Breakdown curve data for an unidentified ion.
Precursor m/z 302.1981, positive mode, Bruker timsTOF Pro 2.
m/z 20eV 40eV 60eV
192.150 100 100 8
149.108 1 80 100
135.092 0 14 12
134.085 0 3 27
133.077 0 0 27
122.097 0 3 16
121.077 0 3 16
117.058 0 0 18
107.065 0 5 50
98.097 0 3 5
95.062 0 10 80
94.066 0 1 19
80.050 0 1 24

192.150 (C11H18N3+) rules the low-energy spectrum, and 149.108 (C9H13N2+) rules the high-energy one.
1. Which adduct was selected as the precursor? [M+H]+
2. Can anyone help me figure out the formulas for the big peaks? 192.150 C11H18N3+; 149.108 C9H13N2+; 135.092 C8H11N2+; 134.085 C8H10N2+; 133.077 C8H9N2+; 122.097 C8H12N+; 121.077 C7H9N2+; 117.058 C8H7N+
3. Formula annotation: C16H23N5O
4. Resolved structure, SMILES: CC(c1nc(C2CC2)no1)N1Cc2cn[nH]c2CC(C)(C)C1
